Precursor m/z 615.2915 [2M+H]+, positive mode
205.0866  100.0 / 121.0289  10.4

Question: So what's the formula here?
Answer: C16H21NO5
Question: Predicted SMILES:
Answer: c1c(OCC2CCCO2)cccc1C(=O)N(C)CCC(=O)O
Question: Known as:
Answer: 3-(N-methyl-1-{3-[(oxolan-2-yl)methoxy]phenyl}formamido)propanoic acid
Question: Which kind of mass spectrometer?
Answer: Bruker timsTOF Pro 2
Question: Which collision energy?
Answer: 60 eV
Question: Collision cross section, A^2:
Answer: 230.2
